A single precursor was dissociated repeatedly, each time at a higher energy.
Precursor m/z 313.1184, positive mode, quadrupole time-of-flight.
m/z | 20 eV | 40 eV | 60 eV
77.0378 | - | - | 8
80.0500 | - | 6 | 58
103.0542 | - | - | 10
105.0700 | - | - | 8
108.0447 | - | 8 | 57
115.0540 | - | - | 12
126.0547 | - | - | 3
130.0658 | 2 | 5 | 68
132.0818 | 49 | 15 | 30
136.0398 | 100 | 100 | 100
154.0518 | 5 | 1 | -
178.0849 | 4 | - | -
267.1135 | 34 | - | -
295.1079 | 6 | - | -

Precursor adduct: [M+H]+. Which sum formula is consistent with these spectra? C17H16N2O4. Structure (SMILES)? Cc1ccc(C(=O)N2Cc3ccccc3CC2C(=O)O)c(=O)[nH]1.
